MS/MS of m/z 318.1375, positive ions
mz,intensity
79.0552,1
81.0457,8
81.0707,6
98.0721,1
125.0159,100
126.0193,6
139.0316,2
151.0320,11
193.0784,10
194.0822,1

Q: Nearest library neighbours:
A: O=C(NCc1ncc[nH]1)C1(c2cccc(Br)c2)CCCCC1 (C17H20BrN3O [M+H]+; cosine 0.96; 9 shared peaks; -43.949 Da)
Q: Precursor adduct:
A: [M+H]+
Q: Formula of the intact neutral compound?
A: C17H20ClN3O
Q: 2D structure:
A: O=C(NCc1ncc[nH]1)C1(c2cccc(Cl)c2)CCCCC1
Q: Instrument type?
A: Bruker timsTOF Pro 2
Q: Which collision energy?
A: 40 eV
Q: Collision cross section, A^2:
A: 178.3
